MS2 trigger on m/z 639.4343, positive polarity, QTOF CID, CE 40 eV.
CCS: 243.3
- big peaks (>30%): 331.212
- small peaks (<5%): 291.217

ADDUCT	[2M+Na]+
NEUTRAL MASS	308.2212
FORMULA	C16H28N4O2
FRAGMENTS	291.217 C16H27N4O+
SMILES	c1(C)nn(C)c(C)c1CCCNC(=O)NCCC1(O)CCC1
NAME	3-[2-(1-hydroxycyclobutyl)ethyl]-1-[3-(1,3,5-trimethyl-1H-pyrazol-4-yl)propyl]urea
